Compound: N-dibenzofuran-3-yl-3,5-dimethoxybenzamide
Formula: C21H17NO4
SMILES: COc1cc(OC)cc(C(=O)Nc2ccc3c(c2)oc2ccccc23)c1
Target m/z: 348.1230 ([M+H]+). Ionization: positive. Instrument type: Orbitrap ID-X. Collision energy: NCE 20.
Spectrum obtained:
MZ;norm. int.;ion
348.1230;1.00;C21H18NO4+
165.0546;0.26;C9H9O3+
139.0753;0.14;C8H11O2+
210.0550;0.04;C13H8NO2+
